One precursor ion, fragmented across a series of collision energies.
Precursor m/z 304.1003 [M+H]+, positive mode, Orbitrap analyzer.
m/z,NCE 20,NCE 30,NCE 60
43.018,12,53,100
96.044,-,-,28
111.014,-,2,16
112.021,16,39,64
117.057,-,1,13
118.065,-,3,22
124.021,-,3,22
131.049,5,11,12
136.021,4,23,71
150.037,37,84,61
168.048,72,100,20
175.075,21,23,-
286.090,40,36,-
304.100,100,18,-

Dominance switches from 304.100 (C16H18NO3S+) to 43.018 (C2H3O+) across the collision energy range.
FRAGMENTS: 286.090 C16H16NO2S+; 175.075 C11H11O2+; 168.048 C8H10NOS+; 150.037 C8H8NS+; 136.021 C7H6NS+; 131.049 C9H7O+; 124.021 C6H6NS+; 112.021 C5H6NS+
FORMULA: C16H17NO3S
SMILES: CC(=O)c1ccc(OCC(O)CSc2ccccn2)cc1
